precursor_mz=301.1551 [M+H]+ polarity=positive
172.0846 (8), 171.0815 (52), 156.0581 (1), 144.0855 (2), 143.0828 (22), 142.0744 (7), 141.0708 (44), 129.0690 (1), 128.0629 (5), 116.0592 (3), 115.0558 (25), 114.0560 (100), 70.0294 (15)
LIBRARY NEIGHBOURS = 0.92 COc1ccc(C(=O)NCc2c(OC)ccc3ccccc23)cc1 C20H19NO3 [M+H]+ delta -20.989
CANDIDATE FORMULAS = C17H20N2O3 (+1.4 ppm), C15H22F2N2S (+2.2 ppm), C12H26FO5P (-7.9 ppm); 33 CHNOPSFCl formulas within 10 ppm
FORMULA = C17H20N2O3
PRECURSOR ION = C17H21N2O3+
GROUPS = methoxy; urea; benzene ring; morpholine
SMILES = COc1ccc2ccccc2c1CNC(=O)N1CCOCC1
NAME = N-[(2-methoxynaphthalen-1-yl)methyl]morpholine-4-carboxamide
INSTRUMENT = Bruker timsTOF Pro 2
COLLISION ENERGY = 20/40/60 eV combined
CCS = 170.2
